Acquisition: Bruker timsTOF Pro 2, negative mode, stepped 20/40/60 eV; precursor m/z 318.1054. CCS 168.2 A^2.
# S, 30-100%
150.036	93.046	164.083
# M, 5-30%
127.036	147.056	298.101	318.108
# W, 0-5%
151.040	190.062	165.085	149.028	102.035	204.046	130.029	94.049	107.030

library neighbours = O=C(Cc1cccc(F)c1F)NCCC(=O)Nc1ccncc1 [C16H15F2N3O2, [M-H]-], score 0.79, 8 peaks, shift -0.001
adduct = [M-H]-
neutral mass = 319.1132
candidate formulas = C16H15F2N3O2 (-1.7 ppm), C8H17ClF3N7O (-2.6 ppm), C11H18F5N3S (-4.6 ppm); 51 CHNOPSFCl formulas within 10 ppm
formula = C16H15F2N3O2
smiles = O=C(Cc1c(F)cccc1F)NCCC(=O)Nc1ccncc1
name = 3-[2-(2,6-difluorophenyl)acetamido]-N-(pyridin-4-yl)propanamide
